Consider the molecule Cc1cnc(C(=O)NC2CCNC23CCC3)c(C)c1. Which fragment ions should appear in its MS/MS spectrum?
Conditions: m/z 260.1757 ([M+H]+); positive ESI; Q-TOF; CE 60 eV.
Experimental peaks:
133.0768 / 46 C8H9N2+
110.0968 / 80 C7H12N+
106.0659 / 1000 C7H8N+
94.0658 / 27 C6H8N+
91.0549 / 31 C7H7+
82.0660 / 266 C5H8N+
81.0704 / 46 C6H9+
80.0524 / 74
79.0549 / 420 C6H7+
77.0393 / 603 C6H5+
